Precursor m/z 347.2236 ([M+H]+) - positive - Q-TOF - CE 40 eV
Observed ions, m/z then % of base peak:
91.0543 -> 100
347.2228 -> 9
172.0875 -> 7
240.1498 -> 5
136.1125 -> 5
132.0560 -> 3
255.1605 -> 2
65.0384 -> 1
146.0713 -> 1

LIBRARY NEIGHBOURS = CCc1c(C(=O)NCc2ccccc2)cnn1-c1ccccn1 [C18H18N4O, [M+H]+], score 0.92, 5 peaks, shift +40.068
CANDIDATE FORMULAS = C22H26N4 (+1.7 ppm), C14H27F5N4 (+2.1 ppm), C18H34O4S (-4.2 ppm), C16H31ClN4O2 (+8.0 ppm), C16H30F4O3 (+9.3 ppm); 27 CHNOPSFCl formulas within 10 ppm
FORMULA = C22H26N4
PRECURSOR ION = C22H27N4+
FRAGMENTS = 240.1498 C15H18N3+; 172.0875 C10H10N3+; 91.0543 C7H7+
DIAGNOSTIC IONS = 91.0543 = benzyl/tropylium
GROUPS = tertiary amine; nitrile; benzene ring; pyridine; piperidine; pyrrolidine
SMILES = N#Cc1ccc(N2CCCC2C2CCN(Cc3ccccc3)CC2)nc1
NAME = 6-[2-(1-benzylpiperidin-4-yl)pyrrolidin-1-yl]pyridine-3-carbonitrile
